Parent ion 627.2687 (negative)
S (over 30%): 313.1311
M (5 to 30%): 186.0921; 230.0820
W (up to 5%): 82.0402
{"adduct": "[2M-H]-", "formula": "C16H18N4O3", "fragments": "313.1311 C16H17N4O3-, 230.0820 C13H12NO3-, 186.0921 C12H12NO-", "smiles": "n1ncc(C(=O)NCC2CCCc3ccc(C(=O)O)cc32)n1C", "instrument": "Bruker timsTOF Pro 2", "collision_energy": "stepped 20/40/60 eV", "ccs": "262.3"}
